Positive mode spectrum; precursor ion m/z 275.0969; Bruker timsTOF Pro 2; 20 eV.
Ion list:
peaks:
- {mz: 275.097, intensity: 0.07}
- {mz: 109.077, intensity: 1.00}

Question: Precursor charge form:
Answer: [M+H]+
Question: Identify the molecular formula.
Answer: C13H14N4OS
Question: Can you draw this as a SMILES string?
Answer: Cc1cn(C)nc1Cn1cnc2c(C)csc2c1=O
